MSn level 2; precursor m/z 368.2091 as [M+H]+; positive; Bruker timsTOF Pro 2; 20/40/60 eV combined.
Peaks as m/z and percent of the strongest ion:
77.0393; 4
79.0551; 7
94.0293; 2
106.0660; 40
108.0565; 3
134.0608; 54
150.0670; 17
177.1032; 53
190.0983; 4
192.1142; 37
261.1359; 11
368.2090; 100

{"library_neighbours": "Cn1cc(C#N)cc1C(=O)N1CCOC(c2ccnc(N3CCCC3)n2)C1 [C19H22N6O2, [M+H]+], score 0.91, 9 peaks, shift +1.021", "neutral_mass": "367.2008", "candidate_formulas": "C20H25N5O2 (+2.7 ppm), C15H25F4N5O (+6.3 ppm), C15H23F2N9 (-7.1 ppm); 34 CHNOPSFCl formulas within 10 ppm", "formula": "C20H25N5O2", "fragments": "177.1032 C10H13N2O+; 134.0608 C8H8NO+; 106.0660 C7H8N+", "rdbe": "11", "smiles": "O=C(c1cccn1C1CC1)N1CCOC(c2ccnc(N3CCCC3)n2)C1", "name": "4-(1-cyclopropyl-1H-pyrrole-2-carbonyl)-2-[2-(pyrrolidin-1-yl)pyrimidin-4-yl]morpholine"}
